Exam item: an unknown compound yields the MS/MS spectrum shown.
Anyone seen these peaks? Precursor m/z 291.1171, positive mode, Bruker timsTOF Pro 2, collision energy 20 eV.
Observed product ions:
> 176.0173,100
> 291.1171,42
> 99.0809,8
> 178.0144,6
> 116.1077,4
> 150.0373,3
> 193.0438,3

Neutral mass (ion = [M+H]+): 291.1171 - 1.0073 = 290.1098 Da.
Candidates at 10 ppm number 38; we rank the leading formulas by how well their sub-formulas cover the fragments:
C7H20ClFN6OS +2.2 ppm, 95%
C15H18N2O2S +3.2 ppm, 95%
C12H16F2N2O4 +6.9 ppm, 95%
C8H15FN8OS +8.5 ppm, 95%
Both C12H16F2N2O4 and C15H18N2O2S rationalize the MS/MS pattern to the same extent, and the correct formula is C15H18N2O2S (+3.2 ppm, RDBE 8).
The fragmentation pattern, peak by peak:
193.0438 C9H9N2OS+, loss of C6H10O
176.0173 C9H6NOS+, loss of C6H13NO
150.0373 C8H8NS+, loss of C7H11NO2
116.1077 C6H14NO+, loss of C9H5NOS
99.0809 C6H11O+, loss of C9H8N2OS
Possible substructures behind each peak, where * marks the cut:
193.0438 *NC(=O)c1sccc1-n1cccc1
176.0173 *C(=O)c1sccc1-n1cccc1
150.0373 *c1sccc1-n1cccc1
116.1077 *NC(C)C1CCCO1
Best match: N-[1-(oxolan-2-yl)ethyl]-3-(1H-pyrrol-1-yl)thiophene-2-carboxamide (C15H18N2O2S), SMILES CC(NC(=O)c1sccc1-n1cccc1)C1CCCO1
